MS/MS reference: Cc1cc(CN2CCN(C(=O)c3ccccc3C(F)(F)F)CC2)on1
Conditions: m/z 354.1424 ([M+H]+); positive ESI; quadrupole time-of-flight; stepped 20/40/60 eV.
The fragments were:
high, > 30 % | 173.022, 145.027, 354.143, 271.106
mid, 5–30 % | 242.079
low, ≤ 5 % | 334.137, 311.101, 216.064
CCS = 180.9
